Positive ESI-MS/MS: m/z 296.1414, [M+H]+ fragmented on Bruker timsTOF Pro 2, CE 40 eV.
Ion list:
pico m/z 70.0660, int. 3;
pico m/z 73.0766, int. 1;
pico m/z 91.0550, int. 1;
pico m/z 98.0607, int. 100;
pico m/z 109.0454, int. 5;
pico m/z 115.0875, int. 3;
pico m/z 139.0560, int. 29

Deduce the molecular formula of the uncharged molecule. C14H18FN3O3. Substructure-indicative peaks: 109.0454 = fluorobenzyl; 70.0660 = pyrrolinium (proline/pyrrolidine immonium). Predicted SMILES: COc1cc(F)cc(CNC(=O)NC2CC(=O)N(C)C2)c1.
